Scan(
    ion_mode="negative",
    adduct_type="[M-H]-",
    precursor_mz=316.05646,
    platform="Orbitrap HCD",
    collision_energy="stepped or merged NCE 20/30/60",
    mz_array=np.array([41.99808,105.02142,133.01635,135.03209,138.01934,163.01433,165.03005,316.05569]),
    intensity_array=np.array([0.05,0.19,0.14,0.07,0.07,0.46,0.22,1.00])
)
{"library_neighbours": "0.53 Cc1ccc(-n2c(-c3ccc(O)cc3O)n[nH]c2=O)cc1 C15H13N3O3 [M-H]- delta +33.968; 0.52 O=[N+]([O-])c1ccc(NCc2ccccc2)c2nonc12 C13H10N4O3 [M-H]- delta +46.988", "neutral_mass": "317.0648", "candidate_formulas": "C7H14ClF2N7OS (+0.1 ppm), C9H11F4N3O5 (+0.8 ppm), C13H14F2NO4P (+2.8 ppm), C14H11N3O6 (-3.3 ppm); 30 CHNOPSFCl formulas within 5 ppm", "formula": "C14H11N3O6", "fragments": "165.03005 C7H5N2O3-; 163.01433 C7H3N2O3-; 105.02142 C6H3NO-", "diagnostic_ions": "41.99808 = cyanate", "name": "Neuraminidase-IN-1", "smiles": "O=C(NN=Cc1ccc(O)c([N+](=O)[O-])c1)c1cc(O)cc(O)c1"}
